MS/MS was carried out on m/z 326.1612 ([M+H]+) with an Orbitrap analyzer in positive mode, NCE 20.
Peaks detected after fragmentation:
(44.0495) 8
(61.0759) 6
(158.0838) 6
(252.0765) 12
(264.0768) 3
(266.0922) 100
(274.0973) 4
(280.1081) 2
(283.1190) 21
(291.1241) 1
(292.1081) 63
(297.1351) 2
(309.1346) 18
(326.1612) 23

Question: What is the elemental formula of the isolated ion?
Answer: C17H20N5O2+
Question: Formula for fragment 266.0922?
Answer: C15H12N3O2+
Question: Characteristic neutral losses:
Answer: H3N (ammonia) to 309.1346
Question: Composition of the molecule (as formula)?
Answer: C17H19N5O2
Question: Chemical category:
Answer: Organoheterocyclic compounds > Isoquinolines and derivatives > Isoquinoline quinones
Question: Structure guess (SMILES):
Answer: NCCNc1ccc(NCCN)c2c1C(=O)c1ccncc1C2=O
Question: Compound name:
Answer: Pixantrone
